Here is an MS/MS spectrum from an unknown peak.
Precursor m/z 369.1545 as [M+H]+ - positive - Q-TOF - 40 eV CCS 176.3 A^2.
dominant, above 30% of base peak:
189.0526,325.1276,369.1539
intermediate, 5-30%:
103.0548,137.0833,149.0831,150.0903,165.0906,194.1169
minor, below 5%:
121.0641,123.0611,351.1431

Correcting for [M+H]+, the parent compound comes out at 369.1545 - 1.0073 = 368.1472 Da.
Of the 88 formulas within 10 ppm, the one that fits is C17H19F3N4O2 (+3.3 ppm, RDBE 9).
MS2 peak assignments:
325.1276 C15H16F3N4O+, loss of C2H4O
189.0526 C9H8F3O+, loss of C8H12N4O
121.0641 C8H9O+, loss of C9H11F3N4O
Fragments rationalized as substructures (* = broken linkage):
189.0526 *CCc1ccc(OC(F)(F)F)cc1
121.0641 *CCc1ccc(O*)cc1
Structure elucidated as FC(F)(F)Oc1ccc(CCNc2ccnc(N3CCOCC3)n2)cc1; its formula is C17H19F3N4O2.
